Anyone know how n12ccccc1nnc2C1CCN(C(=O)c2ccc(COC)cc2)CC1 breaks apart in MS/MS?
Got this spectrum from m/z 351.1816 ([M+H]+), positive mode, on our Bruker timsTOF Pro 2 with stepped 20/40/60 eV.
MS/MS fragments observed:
[
149.0607(1000)
351.1831(866)
89.0393(434)
201.1143(76)
319.1562(48)
121.0658(40)
]
